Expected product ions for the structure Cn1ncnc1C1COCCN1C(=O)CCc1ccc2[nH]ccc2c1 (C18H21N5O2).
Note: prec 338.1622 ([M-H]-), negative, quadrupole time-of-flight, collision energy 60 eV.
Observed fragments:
# strong (over 30%)
94.0412 [C4H4N3-] / 122.0363 [C5H4N3O-] / 96.0569 [C4H6N3-] / 137.0832 [C6H9N4-]
# medium (5 to 30%)
82.0409 [C3H4N3-] / 116.0502 [C8H6N-] / 135.0679 [C6H7N4-] / 110.0716 [C5H8N3-]
